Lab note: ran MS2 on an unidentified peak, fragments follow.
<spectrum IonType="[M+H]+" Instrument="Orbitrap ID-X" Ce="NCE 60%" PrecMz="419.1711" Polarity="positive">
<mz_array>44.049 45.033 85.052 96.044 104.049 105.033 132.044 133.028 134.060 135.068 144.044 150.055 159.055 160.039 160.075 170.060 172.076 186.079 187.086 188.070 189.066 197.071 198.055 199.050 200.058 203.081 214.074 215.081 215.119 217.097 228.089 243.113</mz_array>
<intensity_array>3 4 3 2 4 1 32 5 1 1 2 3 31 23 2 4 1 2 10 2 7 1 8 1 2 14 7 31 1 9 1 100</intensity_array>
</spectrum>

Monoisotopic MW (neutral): 418.1641
Precursor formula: C23H23N4O4+
Fragment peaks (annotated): 243.113 C14H15N2O2+, 159.055 C9H7N2O+, 132.044 C8H6NO+
What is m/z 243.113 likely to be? C14H15N2O2+
How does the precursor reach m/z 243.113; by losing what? C9H8N2O2
From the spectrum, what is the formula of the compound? C23H22N4O4
double_bond_equivalents: 15
Which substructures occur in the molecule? amide; benzene ring
Structure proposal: c1(-c2ccc(OCC)cc2)ccc(=O)n(CCNC(=O)Cc2noc3ccccc23)n1
